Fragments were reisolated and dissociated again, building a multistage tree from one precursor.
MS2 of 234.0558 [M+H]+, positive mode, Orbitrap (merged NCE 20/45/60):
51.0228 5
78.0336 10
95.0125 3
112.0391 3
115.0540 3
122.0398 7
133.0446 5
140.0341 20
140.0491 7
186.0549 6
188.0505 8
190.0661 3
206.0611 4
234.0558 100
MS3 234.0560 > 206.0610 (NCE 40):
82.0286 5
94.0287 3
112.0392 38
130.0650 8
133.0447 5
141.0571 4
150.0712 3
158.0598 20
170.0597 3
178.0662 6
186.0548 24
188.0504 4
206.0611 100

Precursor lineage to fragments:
C12H9FNO3+ -(CO)-> C11H9FNO2+
{"formula": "C12H8FNO3", "smiles": "O=C(O)c1ccc(=O)n(-c2ccccc2F)c1"}
